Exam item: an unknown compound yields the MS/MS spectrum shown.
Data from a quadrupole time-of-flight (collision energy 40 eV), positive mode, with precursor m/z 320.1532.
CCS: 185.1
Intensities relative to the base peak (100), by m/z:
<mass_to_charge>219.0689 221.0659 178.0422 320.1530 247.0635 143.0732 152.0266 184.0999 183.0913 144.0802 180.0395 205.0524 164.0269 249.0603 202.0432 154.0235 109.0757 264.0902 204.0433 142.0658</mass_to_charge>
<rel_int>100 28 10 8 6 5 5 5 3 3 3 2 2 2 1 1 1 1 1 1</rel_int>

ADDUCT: [M+H]+
NEUTRAL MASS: 319.1451
PRECURSOR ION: C17H23ClN3O+
FRAGMENTS: 247.0635 C13H12ClN2O+; 219.0689 C12H12ClN2+; 184.0999 C12H12N2+; 183.0913 C12H11N2+
FORMULA: C17H22ClN3O
RDBE: 8
GROUPS: amide; benzene ring; pyrazole; aryl chloride
SMILES: Cc1nn(-c2ccc(Cl)cc2)c(C)c1CC(=O)NCC(C)C
NAME: 2-[1-(4-chlorophenyl)-3,5-dimethyl-1H-pyrazol-4-yl]-N-(2-methylpropyl)acetamide
